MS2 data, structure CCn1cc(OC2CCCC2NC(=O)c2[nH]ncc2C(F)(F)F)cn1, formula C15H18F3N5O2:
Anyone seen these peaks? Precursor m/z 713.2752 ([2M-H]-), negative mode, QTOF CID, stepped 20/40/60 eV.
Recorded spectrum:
111.0559 2% "C5H7N2O-"; 135.0175 12% "C4H2F3N2-"; 356.1336 100% "C15H17F3N5O2-"
Collision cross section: 246.0
